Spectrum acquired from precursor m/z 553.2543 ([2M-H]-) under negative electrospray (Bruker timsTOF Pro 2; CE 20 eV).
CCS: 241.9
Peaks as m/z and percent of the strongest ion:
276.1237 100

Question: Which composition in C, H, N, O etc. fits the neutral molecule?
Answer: C15H19NO4
Question: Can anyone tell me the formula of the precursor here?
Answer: C30H37N2O8-
Question: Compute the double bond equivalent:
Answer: 7
